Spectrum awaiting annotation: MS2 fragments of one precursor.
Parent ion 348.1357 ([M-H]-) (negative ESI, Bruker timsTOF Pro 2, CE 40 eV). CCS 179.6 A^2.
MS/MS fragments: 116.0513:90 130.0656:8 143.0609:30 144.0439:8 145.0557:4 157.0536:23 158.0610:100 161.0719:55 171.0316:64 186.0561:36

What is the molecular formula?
C20H19N3O3
Enter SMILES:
COc1cccc2[nH]cc(CC(=O)N3c4ccccc4CC3C(N)=O)c12
